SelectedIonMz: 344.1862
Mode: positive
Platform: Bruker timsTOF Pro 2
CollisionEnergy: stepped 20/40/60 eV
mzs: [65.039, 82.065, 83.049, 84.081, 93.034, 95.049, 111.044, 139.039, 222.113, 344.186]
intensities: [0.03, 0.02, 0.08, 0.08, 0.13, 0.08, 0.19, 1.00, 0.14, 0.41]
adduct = [M+H]+
neutral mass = 343.1784
candidate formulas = C20H25NO4 (+1.6 ppm), C15H31F2NOS2 (-7.5 ppm), C17H29NO4S (-8.2 ppm); 36 CHNOPSFCl formulas within 10 ppm
formula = C20H25NO4
fragments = 222.113 C12H16NO3+; 139.039 C7H7O3+; 111.044 C6H7O2+
smiles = Cc1ccc(C)c(OC2CCN(Cc3cc(C)c(C(=O)O)o3)CC2)c1
name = 5-{[4-(2,5-dimethylphenoxy)piperidin-1-yl]methyl}-3-methylfuran-2-carboxylic acid
